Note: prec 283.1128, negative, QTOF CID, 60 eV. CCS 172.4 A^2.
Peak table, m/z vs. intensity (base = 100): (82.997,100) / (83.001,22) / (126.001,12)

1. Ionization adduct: [M-H]-
2. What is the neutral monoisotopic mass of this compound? 284.1195
3. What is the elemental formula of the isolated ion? C13H19N2O3S-
4. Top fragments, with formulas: 126.001 C5H4NOS-, 82.997 C4H3S-
5. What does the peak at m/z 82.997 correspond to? C4H3S-
6. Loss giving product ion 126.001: C8H15NO2
7. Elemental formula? C13H20N2O3S
8. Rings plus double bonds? 5
9. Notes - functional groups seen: amide; methoxy; thiophene
10. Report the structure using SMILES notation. COC(CNC(=O)c1cc(C(N)=O)cs1)C(C)(C)C
11. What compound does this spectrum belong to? N2-(2-methoxy-3,3-dimethylbutyl)thiophene-2,4-dicarboxamide
